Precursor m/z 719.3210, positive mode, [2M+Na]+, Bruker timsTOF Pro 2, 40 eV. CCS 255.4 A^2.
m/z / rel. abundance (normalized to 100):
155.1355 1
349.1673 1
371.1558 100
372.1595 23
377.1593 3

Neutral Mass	348.1649
Formula	C19H22F2N2O2
